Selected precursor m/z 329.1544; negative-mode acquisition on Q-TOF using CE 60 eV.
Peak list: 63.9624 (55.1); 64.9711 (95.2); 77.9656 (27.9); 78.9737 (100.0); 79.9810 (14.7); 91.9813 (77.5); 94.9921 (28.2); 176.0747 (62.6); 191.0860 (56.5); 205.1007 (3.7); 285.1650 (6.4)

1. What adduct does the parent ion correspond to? [M-H]-
2. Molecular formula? C15H26N2O4S
3. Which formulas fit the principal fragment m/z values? 91.9813 CH2NO2S-; 78.9737 HNO2S-; 64.9711 HO2S-
4. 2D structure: CCC1CCN(S(=O)(=O)N2CC(C(=O)O)C(C3CC3)C2)CC1
5. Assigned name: rac-(3R,4R)-4-cyclopropyl-1-[(4-ethylpiperidin-1-yl)sulfonyl]pyrrolidine-3-carboxylic acid
